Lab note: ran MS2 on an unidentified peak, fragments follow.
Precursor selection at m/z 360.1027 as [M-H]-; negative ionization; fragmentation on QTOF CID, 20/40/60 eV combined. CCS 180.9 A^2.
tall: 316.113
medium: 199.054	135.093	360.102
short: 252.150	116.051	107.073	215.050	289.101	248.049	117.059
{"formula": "C17H19N3O4S", "smiles": "O=C(O)c1cccc2c1N(S(=O)(=O)c1cnn(C3CCCC3)c1)CC2", "name": "1-[(1-cyclopentyl-1H-pyrazol-4-yl)sulfonyl]-2,3-dihydro-1H-indole-7-carboxylic acid"}
